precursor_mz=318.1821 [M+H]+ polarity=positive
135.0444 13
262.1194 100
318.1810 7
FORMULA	C17H23N3O3
FRAGMENTS	262.1194 C13H16N3O3+, 135.0444 C8H7O2+
NEUTRAL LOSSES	C4H8 (butene) to 262.1194
SMILES	CCCc1nnc(NCc2ccc(C(=O)OC(C)(C)C)cc2)o1
NAME	tert-butyl 4-{[(5-propyl-1,3,4-oxadiazol-2-yl)amino]methyl}benzoate
INSTRUMENT	Bruker timsTOF Pro 2
COLLISION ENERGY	20 eV
CCS	187.4
